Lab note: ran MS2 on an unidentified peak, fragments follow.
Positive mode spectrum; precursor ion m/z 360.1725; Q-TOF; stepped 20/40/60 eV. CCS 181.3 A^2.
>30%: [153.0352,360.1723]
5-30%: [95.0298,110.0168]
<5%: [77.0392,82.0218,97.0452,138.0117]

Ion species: [M+H]+. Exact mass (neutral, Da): 359.1645. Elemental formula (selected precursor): C19H23FN3O3+. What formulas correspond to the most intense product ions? 153.0352 C8H6FO2+, 97.0452 C6H6F+, 95.0298 C6H4F+. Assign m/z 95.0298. C6H4F+. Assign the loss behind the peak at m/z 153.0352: C11H17N3O. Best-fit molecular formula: C19H22FN3O3. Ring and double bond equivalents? 10. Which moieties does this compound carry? amide, methoxy, benzene ring, pyrrolidine, aryl fluoride. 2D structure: c1(F)ccc(OC)c(C(=O)N2CC3CCCC3(c3nnc(CC)o3)C2)c1.
